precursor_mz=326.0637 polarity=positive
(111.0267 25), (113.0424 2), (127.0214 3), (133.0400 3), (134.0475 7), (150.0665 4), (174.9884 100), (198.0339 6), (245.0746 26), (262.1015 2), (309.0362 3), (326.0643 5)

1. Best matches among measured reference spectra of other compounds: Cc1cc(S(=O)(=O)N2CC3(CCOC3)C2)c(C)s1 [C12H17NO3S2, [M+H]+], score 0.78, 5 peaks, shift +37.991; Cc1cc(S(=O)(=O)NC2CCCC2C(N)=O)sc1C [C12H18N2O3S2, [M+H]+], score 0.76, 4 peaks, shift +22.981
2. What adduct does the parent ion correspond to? [M+H]+
3. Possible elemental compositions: C13H15N3O3S2 (+2.9 ppm), C11H12FN7S2 (-4.7 ppm), C13H15F4NS2 (-5.5 ppm), C9H13ClFN5O5 (-7.7 ppm), C21H8FNO2 (+7.7 ppm); 83 CHNOPSFCl formulas within 10 ppm
4. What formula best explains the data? C13H15N3O3S2
5. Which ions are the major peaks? 198.0339 C7H8N3O2S+; 174.9884 C6H7O2S2+; 150.0665 C7H8N3O+; 134.0475 C7H6N2O+; 111.0267 C6H7S+
6. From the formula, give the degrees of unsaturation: 8
7. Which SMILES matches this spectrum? CCc1ccc(S(=O)(=O)Nc2cccc(NC(N)=O)c2)s1
8. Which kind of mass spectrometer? Bruker timsTOF Pro 2
9. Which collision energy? 20 eV
10. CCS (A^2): 177.7
